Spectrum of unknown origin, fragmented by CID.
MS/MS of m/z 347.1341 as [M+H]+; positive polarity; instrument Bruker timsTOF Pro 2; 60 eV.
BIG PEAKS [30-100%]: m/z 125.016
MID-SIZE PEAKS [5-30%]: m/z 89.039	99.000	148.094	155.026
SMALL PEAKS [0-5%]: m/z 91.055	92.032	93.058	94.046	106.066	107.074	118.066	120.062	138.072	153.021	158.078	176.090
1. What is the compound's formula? C16H21ClF2N2O2
2. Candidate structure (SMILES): C(C(F)F)N1CCC(C(=O)NCc2ccc(Cl)cc2OC)CC1
